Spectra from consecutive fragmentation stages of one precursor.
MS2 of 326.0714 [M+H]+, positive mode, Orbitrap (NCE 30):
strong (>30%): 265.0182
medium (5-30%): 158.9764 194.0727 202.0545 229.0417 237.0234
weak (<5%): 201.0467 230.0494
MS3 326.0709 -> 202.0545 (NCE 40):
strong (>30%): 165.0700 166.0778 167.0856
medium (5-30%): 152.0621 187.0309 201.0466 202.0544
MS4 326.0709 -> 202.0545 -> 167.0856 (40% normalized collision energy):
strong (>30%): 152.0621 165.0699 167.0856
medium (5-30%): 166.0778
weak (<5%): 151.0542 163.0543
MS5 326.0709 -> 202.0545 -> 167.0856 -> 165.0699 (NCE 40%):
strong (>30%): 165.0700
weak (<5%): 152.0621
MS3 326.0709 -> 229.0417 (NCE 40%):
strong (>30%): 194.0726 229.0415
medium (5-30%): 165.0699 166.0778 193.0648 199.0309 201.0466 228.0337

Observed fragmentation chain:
C16H18Cl2NO2+ -(C3H7ClNO2)-> C13H11Cl+ -(Cl)-> C13H11+ -(H2)-> C13H9+
C16H18Cl2NO2+ -(C2H8ClNO)-> C14H10ClO+
1. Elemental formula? C16H17Cl2NO2
2. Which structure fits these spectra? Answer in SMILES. OCCNCc1cccc(OCc2ccc(Cl)cc2Cl)c1
3. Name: 2-({3-[(2,4-dichlorobenzyl)oxy]benzyl}amino)ethanol
